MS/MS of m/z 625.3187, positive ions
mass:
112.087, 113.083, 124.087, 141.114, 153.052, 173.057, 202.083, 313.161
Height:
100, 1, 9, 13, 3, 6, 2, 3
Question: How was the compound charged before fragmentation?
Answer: [2M+H]+
Question: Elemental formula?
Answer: C15H19F3N4
Question: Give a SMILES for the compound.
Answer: CCc1nnc(CNC(C)c2ccccc2C(F)(F)F)n1C
Question: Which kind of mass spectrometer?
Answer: Bruker timsTOF Pro 2
Question: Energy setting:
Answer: 60 eV
Question: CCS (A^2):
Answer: 235.7
